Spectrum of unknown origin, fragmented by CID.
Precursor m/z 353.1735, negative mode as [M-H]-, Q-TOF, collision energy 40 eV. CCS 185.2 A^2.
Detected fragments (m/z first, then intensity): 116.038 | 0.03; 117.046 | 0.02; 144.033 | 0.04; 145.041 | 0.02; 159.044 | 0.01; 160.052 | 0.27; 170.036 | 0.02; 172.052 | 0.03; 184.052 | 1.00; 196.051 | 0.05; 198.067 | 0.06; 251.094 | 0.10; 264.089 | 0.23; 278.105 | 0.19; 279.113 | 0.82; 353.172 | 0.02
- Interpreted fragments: 278.105 C15H12N5O-; 264.089 C14H10N5O-; 251.094 C14H11N4O-; 198.067 C11H8N3O-; 196.051 C11H6N3O-; 184.052 C10H6N3O-; 172.052 C9H6N3O-; 160.052 C8H6N3O-
- Identify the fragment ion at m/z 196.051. C11H6N3O-
- What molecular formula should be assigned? C18H22N6O2
- Which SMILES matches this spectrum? N(CC1OCCN(C)C1c1ccnn1C)c1nc2ccccc2c(=O)[nH]1
